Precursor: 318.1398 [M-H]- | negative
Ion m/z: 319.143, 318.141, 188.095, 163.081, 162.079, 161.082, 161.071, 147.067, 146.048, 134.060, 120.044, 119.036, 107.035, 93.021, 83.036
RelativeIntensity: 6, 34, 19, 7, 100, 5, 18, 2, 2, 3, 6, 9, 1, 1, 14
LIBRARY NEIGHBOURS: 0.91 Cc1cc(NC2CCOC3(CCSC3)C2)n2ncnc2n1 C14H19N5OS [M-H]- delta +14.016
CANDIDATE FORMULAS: C9H20F3N5O4 (+1.1 ppm), C15H21N5OS (+1.2 ppm), C13H23FN3O3P (+3.0 ppm), C9H24Cl2FN7 (+5.2 ppm), C7H20ClF2N9O (+7.3 ppm); 31 CHNOPSFCl formulas within 10 ppm
FORMULA: C15H21N5OS
SMILES: Cc1nc2ncnn2c(NC2CCOC3(CCSC3)C2)c1C
INSTRUMENT: Bruker timsTOF Pro 2
COLLISION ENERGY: 40 eV
CCS: 177.5
